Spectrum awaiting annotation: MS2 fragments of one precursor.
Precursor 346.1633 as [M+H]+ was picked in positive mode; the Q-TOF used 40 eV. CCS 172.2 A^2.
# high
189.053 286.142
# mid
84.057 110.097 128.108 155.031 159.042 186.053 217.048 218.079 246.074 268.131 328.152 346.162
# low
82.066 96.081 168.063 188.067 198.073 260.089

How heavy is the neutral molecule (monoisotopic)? 345.1552. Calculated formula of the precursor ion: C17H23F3NO3+. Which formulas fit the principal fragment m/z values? 286.142 C15H19F3NO+, 218.079 C10H11F3NO+, 189.053 C9H8F3O+, 186.053 C9H7F3N+, 110.097 C7H12N+. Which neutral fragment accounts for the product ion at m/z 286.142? C2H4O2. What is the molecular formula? C17H22F3NO3. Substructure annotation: ester, alcohol, methoxy, tertiary amine, benzene ring, piperidine, trifluoromethyl. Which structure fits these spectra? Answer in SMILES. COC(=O)C(c1ccccc1C(F)(F)F)N1CCC(C(C)O)CC1. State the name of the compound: methyl 2-[4-(1-hydroxyethyl)piperidin-1-yl]-2-[2-(trifluoromethyl)phenyl]acetate.
